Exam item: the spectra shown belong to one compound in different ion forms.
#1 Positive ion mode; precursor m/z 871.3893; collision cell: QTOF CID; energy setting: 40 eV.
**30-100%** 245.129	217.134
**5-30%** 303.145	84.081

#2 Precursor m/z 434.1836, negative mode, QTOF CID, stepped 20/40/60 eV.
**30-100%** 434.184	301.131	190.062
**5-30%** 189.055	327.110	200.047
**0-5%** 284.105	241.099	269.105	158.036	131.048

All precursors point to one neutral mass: 435.1910 from 871.3893 as [2M+H]+; 435.1909 from 434.1836 as [M-H]-.
1. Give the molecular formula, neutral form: C23H25N5O4
2. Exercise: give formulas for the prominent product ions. from the [2M+H]+ precursor, 303.145 C15H19N4O3+; 245.129 C14H17N2O2+; 217.134 C13H17N2O+; 84.081 C5H10N+
3. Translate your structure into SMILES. COC(=O)c1n[nH]c2ccc(NC(=O)C3(NC(=O)NCc4ccccc4)CCCC3)cc12
